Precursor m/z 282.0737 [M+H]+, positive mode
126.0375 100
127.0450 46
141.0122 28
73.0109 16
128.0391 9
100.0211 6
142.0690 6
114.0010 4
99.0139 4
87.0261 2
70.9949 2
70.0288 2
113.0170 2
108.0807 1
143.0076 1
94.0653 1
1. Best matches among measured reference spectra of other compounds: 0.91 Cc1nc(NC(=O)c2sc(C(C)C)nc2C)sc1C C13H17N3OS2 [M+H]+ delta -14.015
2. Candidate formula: C12H15N3OS2
3. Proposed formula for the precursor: C12H16N3OS2+
4. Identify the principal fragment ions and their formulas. 142.0690 C7H12NS+; 141.0122 C5H5N2OS+; 127.0450 C6H9NS+; 126.0375 C6H8NS+; 100.0211 C4H6NS+
5. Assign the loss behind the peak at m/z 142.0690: C5H4N2OS
6. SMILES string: Cc1cnc(NC(=O)c2sc(C(C)C)nc2C)s1
7. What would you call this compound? 4-methyl-N-(5-methyl-1,3-thiazol-2-yl)-2-(propan-2-yl)-1,3-thiazole-5-carboxamide
8. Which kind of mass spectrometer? Bruker timsTOF Pro 2
9. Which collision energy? 60 eV
10. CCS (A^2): 164.0
